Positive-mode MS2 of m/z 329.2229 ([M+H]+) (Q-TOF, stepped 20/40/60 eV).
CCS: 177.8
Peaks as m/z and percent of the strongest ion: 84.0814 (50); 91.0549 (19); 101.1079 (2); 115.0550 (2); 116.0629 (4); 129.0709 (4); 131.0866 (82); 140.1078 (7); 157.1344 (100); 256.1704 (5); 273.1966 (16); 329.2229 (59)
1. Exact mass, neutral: 328.2151
2. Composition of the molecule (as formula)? C20H28N2O2
3. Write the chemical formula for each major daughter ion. 157.1344 C8H17N2O+, 131.0866 C10H11+, 84.0814 C5H10N+
4. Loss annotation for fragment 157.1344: C12H12O
5. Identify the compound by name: N-{1-[2-(1,2,3,4-tetrahydronaphthalen-1-yl)acetyl]piperidin-3-yl}propanamide
6. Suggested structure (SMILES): N1(C(=O)CC2CCCc3ccccc32)CCCC(NC(=O)CC)C1
